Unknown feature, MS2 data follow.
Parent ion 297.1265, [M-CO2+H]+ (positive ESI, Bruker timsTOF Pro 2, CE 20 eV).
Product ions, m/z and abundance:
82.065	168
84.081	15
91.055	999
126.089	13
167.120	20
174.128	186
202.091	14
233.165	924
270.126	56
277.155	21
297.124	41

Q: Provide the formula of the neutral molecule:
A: C15H20N2O5S
Q: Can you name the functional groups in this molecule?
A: carboxylic acid, amide, sulfonamide, benzene ring, piperidine
Q: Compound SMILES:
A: O=C(O)CC(=O)NC1CCN(S(=O)(=O)Cc2ccccc2)CC1
